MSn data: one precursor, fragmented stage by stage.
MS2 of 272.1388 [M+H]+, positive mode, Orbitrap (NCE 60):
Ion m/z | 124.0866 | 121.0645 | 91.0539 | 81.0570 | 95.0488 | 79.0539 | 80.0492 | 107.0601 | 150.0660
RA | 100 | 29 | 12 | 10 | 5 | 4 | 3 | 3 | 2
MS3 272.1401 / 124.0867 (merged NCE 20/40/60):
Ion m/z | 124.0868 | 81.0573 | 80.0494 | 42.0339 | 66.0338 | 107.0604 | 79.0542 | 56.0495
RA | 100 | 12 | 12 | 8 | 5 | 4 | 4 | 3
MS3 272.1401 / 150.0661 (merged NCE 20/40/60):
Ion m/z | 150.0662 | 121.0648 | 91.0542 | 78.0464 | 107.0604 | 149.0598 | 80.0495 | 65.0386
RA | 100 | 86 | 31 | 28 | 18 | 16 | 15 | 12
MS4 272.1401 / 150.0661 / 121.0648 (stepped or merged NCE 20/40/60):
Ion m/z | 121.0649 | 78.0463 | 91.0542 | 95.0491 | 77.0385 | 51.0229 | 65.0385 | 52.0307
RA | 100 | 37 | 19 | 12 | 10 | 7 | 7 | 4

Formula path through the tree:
C15H18N3O2+, minus C9H8O2 gives C6H10N3+
C15H18N3O2+, minus C8H10O gives C7H8N3O+
{"formula": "C15H17N3O2", "smiles": "COc1cccc(CC(=O)Nc2cc(C)c(C)nn2)c1"}
